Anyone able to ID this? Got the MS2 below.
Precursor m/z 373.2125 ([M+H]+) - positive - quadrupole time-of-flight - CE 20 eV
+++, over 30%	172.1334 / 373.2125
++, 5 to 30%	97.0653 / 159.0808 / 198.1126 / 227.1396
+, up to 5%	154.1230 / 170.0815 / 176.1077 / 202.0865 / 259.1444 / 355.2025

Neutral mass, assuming [M+H]+: 373.2125 - 1.0073 = 372.2052 Da.
55 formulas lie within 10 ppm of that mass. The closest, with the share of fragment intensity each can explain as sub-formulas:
C21H28N2O4 +0.8 ppm, 100%
C14H28N8O2S -1.0 ppm, 97%
C18H29FN2O5 -2.2 ppm, 88%
C15H29N6O3P +3.6 ppm, 95%
C14H25FN8O3 +5.0 ppm, 97%
In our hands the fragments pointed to C21H28N2O4: +0.8 ppm, RDBE 9.
Proposed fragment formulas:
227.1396 C11H19N2O3+, loss of C10H10O
198.1126 C10H16NO3+, loss of C11H13NO
172.1334 C9H18NO2+, loss of C12H11NO2
159.0808 C11H11O+, loss of C10H18N2O3
97.0653 C6H9O+, loss of C15H20N2O3
Structure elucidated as C1COCCC12CN(C(=O)NCCc1c(C)oc3ccccc13)CC(C)O2; its formula is C21H28N2O4.
